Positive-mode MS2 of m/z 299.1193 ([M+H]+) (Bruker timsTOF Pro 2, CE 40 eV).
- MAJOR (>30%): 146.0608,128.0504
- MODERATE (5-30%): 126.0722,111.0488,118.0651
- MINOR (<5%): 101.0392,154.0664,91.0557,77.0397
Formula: C17H15FN2O2
Fragments: 126.0722 C7H9FN+; 118.0651 C8H8N+; 111.0488 C6H6FN+
Smiles: CN(C(=O)C1CC(=O)Nc2ccccc21)c1ccccc1F
